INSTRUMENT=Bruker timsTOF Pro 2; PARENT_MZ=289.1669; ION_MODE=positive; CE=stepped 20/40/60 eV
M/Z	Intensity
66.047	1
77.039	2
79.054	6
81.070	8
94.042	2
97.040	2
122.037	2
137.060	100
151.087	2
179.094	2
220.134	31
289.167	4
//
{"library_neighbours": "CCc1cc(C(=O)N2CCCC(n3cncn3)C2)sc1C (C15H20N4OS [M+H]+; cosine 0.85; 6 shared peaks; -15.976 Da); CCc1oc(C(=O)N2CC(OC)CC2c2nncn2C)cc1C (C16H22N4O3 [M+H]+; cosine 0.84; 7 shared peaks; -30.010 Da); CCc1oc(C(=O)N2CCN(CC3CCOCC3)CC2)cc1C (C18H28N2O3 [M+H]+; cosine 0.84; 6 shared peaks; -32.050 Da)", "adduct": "[M+H]+", "formula": "C15H20N4O2", "name": "1-(5-ethyl-4-methylfuran-2-carbonyl)-4-(1H-1,2,3-triazol-1-yl)piperidine", "smiles": "CCc1oc(C(=O)N2CCC(n3ccnn3)CC2)cc1C"}
